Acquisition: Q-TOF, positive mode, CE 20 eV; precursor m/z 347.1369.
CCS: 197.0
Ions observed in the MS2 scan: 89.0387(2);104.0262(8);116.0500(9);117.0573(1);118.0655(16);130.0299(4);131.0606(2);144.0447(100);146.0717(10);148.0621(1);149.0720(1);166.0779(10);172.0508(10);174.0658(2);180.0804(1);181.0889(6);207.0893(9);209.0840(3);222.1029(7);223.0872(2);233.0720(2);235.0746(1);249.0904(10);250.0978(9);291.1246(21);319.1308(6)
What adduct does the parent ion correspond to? [M+H]+
Formula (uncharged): C17H14N8O
Translate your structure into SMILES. Cc1cc(NC(=O)c2ccc(-n3ccnn3)cc2)ccc1-n1cnnn1
